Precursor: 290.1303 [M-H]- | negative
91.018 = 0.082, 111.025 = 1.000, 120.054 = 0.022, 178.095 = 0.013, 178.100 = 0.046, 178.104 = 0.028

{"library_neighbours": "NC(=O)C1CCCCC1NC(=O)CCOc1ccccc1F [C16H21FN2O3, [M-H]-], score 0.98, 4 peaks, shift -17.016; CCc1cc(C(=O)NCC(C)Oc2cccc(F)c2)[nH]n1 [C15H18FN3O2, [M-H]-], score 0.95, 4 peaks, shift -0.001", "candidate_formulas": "C15H18FN3O2 (-2.5 ppm), C8H15F2N9O (+2.8 ppm), C16H22NO2P (-4.3 ppm), C12H19F2N3O3 (-6.4 ppm), C11H14FN9 (+6.7 ppm); 20 CHNOPSFCl formulas within 10 ppm", "formula": "C15H18FN3O2", "smiles": "CCc1cc(C(=O)NC(C)COc2ccc(F)cc2)[nH]n1", "instrument": "Bruker timsTOF Pro 2", "collision_energy": "20/40/60 eV combined", "ccs": "195.6"}
